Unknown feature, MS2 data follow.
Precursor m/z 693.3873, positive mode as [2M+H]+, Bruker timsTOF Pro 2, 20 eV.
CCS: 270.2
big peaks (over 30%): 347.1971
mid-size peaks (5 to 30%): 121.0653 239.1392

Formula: C19H26N2O4
Groups: amide; lactam; methoxy; benzene ring
Smiles: O(C)c1ccc(CN2CC(C(=O)NCCC3CCCO3)CC2=O)cc1
